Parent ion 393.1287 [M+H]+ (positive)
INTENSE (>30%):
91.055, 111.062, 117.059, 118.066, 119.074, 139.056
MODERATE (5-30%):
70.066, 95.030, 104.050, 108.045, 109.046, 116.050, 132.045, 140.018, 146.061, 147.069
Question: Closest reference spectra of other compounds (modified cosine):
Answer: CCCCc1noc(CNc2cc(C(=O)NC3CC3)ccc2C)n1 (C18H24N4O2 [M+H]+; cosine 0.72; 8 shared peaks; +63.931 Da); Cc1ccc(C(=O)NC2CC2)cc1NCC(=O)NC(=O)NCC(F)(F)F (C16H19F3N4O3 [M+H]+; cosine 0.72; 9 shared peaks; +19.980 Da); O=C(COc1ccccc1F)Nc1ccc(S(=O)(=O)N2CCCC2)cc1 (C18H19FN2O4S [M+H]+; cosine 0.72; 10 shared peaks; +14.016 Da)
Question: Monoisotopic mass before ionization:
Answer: 392.1206
Question: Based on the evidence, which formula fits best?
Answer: C19H21FN2O4S
Question: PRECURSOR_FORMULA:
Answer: C19H22FN2O4S+
Question: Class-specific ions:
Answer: 109.046 = fluorobenzyl
Question: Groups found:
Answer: amide, sulfonamide, benzene ring, aryl fluoride
Question: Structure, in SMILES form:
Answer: CC(Oc1cccc(F)c1)C(=O)Nc1ccc(S(=O)(=O)N(C)C2CC2)cc1
Question: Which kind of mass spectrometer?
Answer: Bruker timsTOF Pro 2
Question: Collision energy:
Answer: 60 eV
Question: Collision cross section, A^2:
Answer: 197.6
